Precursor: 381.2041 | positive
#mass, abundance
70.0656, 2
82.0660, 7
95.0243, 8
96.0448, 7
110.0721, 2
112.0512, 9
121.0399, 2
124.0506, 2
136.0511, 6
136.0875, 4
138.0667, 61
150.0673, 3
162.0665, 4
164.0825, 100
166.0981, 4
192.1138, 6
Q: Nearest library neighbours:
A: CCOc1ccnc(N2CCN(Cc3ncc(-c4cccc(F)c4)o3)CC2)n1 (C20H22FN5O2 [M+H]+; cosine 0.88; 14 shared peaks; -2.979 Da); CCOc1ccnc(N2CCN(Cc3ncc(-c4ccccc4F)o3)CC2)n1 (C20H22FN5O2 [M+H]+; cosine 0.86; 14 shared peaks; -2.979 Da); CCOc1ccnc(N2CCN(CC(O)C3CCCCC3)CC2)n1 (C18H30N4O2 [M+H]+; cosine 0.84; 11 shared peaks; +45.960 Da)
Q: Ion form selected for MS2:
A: [M+H]+
Q: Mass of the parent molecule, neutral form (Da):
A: 380.1961
Q: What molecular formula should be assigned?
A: C20H24N6O2
Q: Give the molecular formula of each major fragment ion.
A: 164.0825 C8H10N3O+, 138.0667 C6H8N3O+, 95.0243 C4H3N2O+
Q: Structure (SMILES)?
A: C1CN(Cc2nc3ccccc3c(=O)n2C)CCN1c1nccc(OCC)n1
Q: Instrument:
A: Bruker timsTOF Pro 2
Q: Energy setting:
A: 60 eV
Q: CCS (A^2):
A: 199.5
